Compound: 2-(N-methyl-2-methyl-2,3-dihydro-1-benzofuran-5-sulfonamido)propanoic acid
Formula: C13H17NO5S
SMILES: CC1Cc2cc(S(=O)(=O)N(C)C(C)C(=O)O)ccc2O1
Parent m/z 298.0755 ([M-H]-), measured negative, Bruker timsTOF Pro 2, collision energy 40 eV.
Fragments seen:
(197.0276 100) [C9H9O3S-], (226.0547 66) [C10H12NO3S-], (133.0658 56) [C9H9O-], (93.9965 4) [CH4NO2S-], (149.0611 3), (160.0769 2), (134.0613 2)
